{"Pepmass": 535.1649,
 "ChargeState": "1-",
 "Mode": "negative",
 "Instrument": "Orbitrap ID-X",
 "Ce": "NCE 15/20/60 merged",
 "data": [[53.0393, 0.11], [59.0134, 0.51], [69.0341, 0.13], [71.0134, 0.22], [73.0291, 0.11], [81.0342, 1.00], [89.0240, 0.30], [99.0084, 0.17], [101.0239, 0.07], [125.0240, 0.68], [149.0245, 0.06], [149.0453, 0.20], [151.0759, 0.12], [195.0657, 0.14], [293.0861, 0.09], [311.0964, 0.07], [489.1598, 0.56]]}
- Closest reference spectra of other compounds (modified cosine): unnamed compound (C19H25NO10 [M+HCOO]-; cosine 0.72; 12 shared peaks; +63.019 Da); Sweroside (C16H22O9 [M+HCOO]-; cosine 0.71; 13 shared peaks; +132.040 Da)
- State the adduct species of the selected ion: [M+HCOO]-
- Monoisotopic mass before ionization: 490.1686
- Which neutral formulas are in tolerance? C20H27N8O3PS (+0.5 ppm), C20H31ClN4O6S (+2.9 ppm), C19H33Cl2FN2O7 (+3.7 ppm), C21H30O13 (-4.0 ppm), C23H24F6N2O3 (-4.9 ppm); 189 CHNOPSFCl formulas within 5 ppm
- Which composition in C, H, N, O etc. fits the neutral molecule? C21H30O13
- Proposed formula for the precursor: C22H31O15-
- What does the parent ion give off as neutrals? CH2O2 (formic acid from the adduct) to 489.1598
- Predicted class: Organooxygen compounds / Carbohydrates and carbohydrate conjugates
- Candidate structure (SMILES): C=CC1C(OC2OC(COC3OCC(O)(CO)C3O)C(O)C(O)C2O)OC=C2C(=O)OCCC21
- Record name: 6'-O-beta-D-Apiofuranosylsweroside
- Which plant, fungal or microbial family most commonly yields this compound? Caprifoliaceae
